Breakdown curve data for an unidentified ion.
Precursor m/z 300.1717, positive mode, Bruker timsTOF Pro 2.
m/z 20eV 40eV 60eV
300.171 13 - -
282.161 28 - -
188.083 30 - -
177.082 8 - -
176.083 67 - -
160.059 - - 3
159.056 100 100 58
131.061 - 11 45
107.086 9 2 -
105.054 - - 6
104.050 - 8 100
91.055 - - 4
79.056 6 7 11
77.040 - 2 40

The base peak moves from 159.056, C9H7N2O+, at the lowest energy to 104.050, C7H6N+, at the highest.
What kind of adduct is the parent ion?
[M+H]+
Identify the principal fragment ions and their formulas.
282.161 C17H20N3O+; 188.083 C10H10N3O+; 176.083 C9H10N3O+; 159.056 C9H7N2O+; 131.061 C8H7N2+; 104.050 C7H6N+; 79.056 C6H7+; 77.040 C6H5+
Top-ranked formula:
C17H21N3O2
Structure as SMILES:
OC1CCN(C(=O)c2cc(C)cc3c[nH]nc23)C12CCCC2
